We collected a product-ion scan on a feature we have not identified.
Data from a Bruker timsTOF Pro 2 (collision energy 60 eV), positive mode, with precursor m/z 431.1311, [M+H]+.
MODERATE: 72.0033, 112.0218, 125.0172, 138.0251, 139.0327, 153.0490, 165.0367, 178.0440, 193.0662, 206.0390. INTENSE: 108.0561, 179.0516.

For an [M+H]+ ion, the uncharged species has mass 431.1311 - 1.0073 = 430.1238 Da.
Taking C21H23ClN4O2S from the 252 candidates at 10 ppm (+1.9 ppm error, RDBE 12).
Going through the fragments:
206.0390 C9H8N3OS+, loss of C12H16ClNO
178.0440 C8H8N3S+, loss of C13H16ClNO2
139.0327 C6H7N2S+, loss of C15H17ClN2O2
138.0251 C6H6N2S+, loss of C15H18ClN2O2
125.0172 C5H5N2S+, loss of C16H19ClN2O2
Cleavage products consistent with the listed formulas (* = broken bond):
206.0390 *C(=O)c1sc(-c2cnn(C)c2)nc1C
178.0440 *c1sc(-c2cnn(C)c2)nc1C
We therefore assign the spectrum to Cc1nc(-c2cnn(C)c2)sc1C(=O)NCC1(c2cccc(Cl)c2)CCOCC1, a compound of formula C21H23ClN4O2S.
